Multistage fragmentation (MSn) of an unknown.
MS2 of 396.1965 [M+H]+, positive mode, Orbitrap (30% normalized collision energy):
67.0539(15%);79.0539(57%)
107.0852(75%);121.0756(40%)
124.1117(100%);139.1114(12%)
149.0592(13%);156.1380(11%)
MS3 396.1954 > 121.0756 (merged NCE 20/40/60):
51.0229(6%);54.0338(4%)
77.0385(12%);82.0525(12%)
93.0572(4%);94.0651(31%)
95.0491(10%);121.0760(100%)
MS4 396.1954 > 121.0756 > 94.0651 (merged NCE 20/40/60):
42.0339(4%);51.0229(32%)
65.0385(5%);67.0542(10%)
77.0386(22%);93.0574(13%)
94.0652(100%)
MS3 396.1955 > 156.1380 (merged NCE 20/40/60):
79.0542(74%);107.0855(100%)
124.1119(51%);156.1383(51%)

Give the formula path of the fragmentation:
C19H30N3O4S+ -(C12H21NO4S)-> C7H9N2+ -(CHN)-> C6H8N+
C19H30N3O4S+ -(C10H12N2O3S)-> C9H18NO+
{"formula": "C19H29N3O4S", "smiles": "O=S(=O)(CC)Nc1ccc(NC(=O)NC2C(C)C(OC)C23CCC3)cc1C"}
